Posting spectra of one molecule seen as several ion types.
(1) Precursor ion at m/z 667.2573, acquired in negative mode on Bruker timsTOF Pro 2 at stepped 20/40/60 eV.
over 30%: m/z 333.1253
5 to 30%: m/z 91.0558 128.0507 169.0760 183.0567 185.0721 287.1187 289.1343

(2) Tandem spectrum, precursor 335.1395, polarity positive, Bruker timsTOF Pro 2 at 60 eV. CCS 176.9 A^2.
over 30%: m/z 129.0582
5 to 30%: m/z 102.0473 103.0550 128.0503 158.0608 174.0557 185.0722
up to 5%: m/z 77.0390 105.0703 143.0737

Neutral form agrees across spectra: 334.1323 from 667.2573 as [2M-H]-, 334.1322 from 335.1395 as [M+H]+.
FORMULA: C20H18N2O3
FRAGMENTS: from the [2M-H]- precursor, 333.1253 C20H17N2O3-, 289.1343 C19H17N2O-, 185.0721 C11H9N2O-, 183.0567 C11H7N2O-, 91.0558 C7H7-
SMILES: O=C(O)CN(CCc1ccccc1)C(=O)c1cccc2cnccc12
